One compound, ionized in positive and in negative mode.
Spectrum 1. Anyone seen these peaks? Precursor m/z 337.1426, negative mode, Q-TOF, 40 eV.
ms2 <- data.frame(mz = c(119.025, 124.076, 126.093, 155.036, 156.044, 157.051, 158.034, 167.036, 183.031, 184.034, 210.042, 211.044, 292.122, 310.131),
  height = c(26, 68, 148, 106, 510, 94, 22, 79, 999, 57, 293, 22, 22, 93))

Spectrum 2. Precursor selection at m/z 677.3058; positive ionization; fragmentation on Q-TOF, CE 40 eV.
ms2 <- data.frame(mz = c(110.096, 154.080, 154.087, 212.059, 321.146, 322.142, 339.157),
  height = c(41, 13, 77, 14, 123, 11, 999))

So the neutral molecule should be 338.1499 from 337.1426 as [M-H]-; 338.1493 from 677.3058 as [2M+H]+.
Q: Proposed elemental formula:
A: C17H18N6O2
Q: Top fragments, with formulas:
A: from the [M-H]- precursor, 310.131 C16H16N5O2-; 210.042 C10H4N5O-; 183.031 C9H3N4O-; 155.036 C8H3N4-; 126.093 C7H12NO-
Q: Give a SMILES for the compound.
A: N#Cc1cccnc1-n1cc(NC(=O)N2CCC3CCC(O)C32)cn1
